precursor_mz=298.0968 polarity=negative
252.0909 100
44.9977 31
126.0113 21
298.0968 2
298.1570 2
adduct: [M+HCOO]-
candidate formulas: C12H16ClN3O (+1.6 ppm), C9H17ClFN3O2 (-2.9 ppm), C10H12FN5O2 (+4.3 ppm), C10H15N5OS (-4.5 ppm), C10H21ClNO2P (-4.9 ppm); 9 CHNOPSFCl formulas within 5 ppm
formula: C12H16ClN3O
precursor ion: C13H17ClN3O3-
fragments: 252.0909 C12H15ClN3O-; 126.0113 C6H5ClN-
neutral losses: CH2O2 (formic acid from the adduct) to 252.0909
smiles: O=C(Nc1cccc(Cl)c1)NC1CCNCC1
instrument: Orbitrap ID-X
collision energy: 15% (normalized)
